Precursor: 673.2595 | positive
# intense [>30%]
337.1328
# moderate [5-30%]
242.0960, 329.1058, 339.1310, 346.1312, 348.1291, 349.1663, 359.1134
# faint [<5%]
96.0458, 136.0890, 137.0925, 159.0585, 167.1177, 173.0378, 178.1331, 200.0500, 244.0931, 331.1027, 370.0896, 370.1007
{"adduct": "[2M+H]+", "neutral_mass": "336.1256", "formula": "C15H20N4O3S", "smiles": "CC(C)n1cnc(S(=O)(=O)N2CCC(Oc3cccnc3)C2)c1", "instrument": "Bruker timsTOF Pro 2", "collision_energy": "stepped 20/40/60 eV", "ccs": "246.6"}
